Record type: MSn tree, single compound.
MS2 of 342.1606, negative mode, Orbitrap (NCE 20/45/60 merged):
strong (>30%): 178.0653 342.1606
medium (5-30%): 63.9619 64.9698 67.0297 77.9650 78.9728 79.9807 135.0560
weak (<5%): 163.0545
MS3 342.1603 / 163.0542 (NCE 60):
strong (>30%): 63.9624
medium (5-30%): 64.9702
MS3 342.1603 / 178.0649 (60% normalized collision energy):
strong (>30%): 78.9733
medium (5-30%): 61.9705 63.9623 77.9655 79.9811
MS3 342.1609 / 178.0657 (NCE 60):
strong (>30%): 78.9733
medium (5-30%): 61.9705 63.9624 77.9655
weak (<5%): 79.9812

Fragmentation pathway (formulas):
C14H24N5O3S-, minus C9H13N3O gives C5H11N2O2S-
C14H24N5O3S-, minus C9H12N2O gives C5H12N3O2S-
C14H24N5O3S-, minus C9H12N2O gives C5H12N3O2S-
1. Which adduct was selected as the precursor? [M-H]-
2. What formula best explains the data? C14H25N5O3S
3. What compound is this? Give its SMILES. n1cccn1CC1CC(O)C(NS(=O)(=O)N2CCN(C)CC2)C1
